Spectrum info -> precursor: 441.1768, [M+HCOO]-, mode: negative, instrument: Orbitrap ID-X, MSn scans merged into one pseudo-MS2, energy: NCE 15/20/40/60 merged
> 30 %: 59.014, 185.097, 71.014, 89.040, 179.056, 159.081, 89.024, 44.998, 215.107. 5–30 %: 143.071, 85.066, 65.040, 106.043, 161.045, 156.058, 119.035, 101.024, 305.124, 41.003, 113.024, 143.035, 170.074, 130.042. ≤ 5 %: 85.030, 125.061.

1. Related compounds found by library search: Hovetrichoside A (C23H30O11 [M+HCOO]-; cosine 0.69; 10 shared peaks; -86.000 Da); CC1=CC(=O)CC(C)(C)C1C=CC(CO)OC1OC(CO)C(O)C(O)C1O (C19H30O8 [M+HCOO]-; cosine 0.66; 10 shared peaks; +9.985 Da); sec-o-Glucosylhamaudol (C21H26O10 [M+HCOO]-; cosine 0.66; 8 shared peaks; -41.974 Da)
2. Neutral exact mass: 396.1784
3. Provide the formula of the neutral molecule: C20H28O8
4. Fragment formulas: 185.097 C13H13O-; 179.056 C6H11O6-; 89.040 C7H5-; 71.014 C3H3O2-; 59.014 C2H3O2-
5. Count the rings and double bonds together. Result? 7
6. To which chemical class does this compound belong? Lipids and lipid-like molecules > Fatty Acyls
7. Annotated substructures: alcohol; glycoside; alkyne
8. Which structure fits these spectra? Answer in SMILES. CC=CC#CC#CC(O)C(C=CCCCO)OC1OC(CO)C(O)C(O)C1O
9. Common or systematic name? Lobetyolin
10. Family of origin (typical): Campanulaceae
